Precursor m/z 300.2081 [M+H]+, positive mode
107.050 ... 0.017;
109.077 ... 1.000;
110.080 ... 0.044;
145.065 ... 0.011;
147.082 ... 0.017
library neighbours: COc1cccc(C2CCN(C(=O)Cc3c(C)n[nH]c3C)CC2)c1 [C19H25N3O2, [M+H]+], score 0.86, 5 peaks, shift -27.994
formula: C18H25N3O
precursor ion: C18H26N3O+
fragments: 109.077 C6H9N2+
smiles: C1CCN(Cc2cc(C)nn2C)C1c1ccc(OCC)cc1
instrument: Bruker timsTOF Pro 2
collision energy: 40 eV
ccs: 177.3
